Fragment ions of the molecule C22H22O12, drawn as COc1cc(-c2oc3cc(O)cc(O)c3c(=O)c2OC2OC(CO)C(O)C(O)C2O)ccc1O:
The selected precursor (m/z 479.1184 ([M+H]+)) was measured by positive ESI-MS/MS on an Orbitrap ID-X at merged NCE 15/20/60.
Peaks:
317.0654/999 C16H13O7+ | 302.0421/185 C15H10O7+ | 153.0182/128 C7H5O4+ | 85.0281/123 C4H5O2+ | 274.0474/74 C14H10O6+ | 69.0333/71 C4H5O+ | 285.0395/67 C15H9O6+ | 97.0282/50 C5H5O2+ | 145.0491/47 C6H9O4+ | 229.0498/47 | 257.0445/41 C14H9O5+ | 81.0334/35 C5H5O+ | 61.0283/32 C2H5O2+ | 246.0524/27 | 273.0396/25 C14H9O6+.
